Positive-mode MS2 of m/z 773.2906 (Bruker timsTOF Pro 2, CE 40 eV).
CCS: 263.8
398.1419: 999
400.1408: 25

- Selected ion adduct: [2M+Na]+
- What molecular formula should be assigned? C20H25NO4S
